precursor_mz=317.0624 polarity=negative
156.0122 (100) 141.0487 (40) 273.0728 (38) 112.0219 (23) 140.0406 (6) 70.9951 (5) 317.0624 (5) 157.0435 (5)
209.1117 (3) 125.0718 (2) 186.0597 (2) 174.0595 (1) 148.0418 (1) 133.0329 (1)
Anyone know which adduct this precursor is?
[M-H]-
Write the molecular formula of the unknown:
C12H18N2O4S2
Assign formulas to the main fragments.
273.0728 C11H17N2O2S2-; 156.0122 C6H6NO2S-; 141.0487 C6H9N2S-
Molecular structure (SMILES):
Cc1sc(CCNS(=O)(=O)CCC2CC2)nc1C(=O)O
Instrument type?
Bruker timsTOF Pro 2
Which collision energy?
20 eV
CCS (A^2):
192.2
